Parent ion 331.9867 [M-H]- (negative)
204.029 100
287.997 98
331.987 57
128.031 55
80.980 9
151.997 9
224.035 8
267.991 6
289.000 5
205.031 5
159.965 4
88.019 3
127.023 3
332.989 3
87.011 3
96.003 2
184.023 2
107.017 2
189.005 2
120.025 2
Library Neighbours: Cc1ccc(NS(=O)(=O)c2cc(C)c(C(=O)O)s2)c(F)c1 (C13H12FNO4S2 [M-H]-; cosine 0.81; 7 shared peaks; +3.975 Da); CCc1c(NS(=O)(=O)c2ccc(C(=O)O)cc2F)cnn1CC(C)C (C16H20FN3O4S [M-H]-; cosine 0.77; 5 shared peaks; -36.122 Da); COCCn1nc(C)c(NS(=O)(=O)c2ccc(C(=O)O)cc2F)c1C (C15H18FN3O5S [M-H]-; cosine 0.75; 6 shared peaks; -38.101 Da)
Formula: C12H9F2NO4S2
Fragments: 287.997 C11H8F2NO2S2-; 128.031 C6H4F2N-; 80.980 C4HS-
Smiles: Cc1cc(S(=O)(=O)Nc2c(F)cccc2F)sc1C(=O)O
Instrument: Bruker timsTOF Pro 2
Collision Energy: 20/40/60 eV combined
Ccs: 163.9
